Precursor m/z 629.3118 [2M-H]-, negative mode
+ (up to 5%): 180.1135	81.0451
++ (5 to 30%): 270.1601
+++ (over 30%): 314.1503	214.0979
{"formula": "C17H21N3O3", "precursor_ion": "C34H41N6O6-", "smiles": "C(C)(C)(C)n1cc(C(=O)NCc2ccc(C(=O)O)cc2)c(C)n1", "instrument": "Bruker timsTOF Pro 2", "collision_energy": "stepped 20/40/60 eV", "ccs": "276.0"}
